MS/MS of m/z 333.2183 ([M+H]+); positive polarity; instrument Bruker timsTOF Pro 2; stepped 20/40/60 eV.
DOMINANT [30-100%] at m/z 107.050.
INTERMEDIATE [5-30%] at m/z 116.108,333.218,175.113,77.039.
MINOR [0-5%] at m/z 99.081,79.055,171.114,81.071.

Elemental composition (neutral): C19H28N2O3
Give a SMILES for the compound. CC(NC(=O)NCc1ccc(OC2CCCC2)cc1)C1CCOC1
Compound: 1-{[4-(cyclopentyloxy)phenyl]methyl}-3-[1-(oxolan-3-yl)ethyl]urea
